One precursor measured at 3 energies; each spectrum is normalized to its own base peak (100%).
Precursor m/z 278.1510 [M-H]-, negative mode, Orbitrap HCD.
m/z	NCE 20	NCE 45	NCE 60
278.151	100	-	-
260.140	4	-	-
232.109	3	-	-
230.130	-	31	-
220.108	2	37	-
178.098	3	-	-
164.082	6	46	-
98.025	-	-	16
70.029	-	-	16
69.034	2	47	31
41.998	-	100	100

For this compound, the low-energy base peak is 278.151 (C14H20N3O3-) and the high-energy base peak is 41.998 (CNO-).
Write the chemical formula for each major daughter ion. 230.130 C13H16N3O-, 220.108 C11H14N3O2-, 164.082 C8H10N3O-, 98.025 C4H4NO2-, 70.029 C3H4NO-, 69.034 C4H5O-, 41.998 CNO-. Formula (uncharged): C14H21N3O3. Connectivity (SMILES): CN(C)c1ccc(C(=O)NCC2(O)CCOCC2)cn1.
